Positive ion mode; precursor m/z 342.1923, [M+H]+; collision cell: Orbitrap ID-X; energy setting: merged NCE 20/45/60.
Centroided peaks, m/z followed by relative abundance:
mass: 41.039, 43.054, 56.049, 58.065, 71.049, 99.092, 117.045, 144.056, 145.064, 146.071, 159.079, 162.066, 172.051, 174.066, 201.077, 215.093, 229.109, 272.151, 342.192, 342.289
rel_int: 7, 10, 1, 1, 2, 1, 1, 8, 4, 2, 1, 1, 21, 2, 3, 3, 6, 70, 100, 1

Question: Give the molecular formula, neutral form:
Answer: C18H23N5O2
Question: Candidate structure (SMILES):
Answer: CC(C)C(=O)N1CCCN(C(=O)c2ccnc(-n3ccnc3)c2)CC1
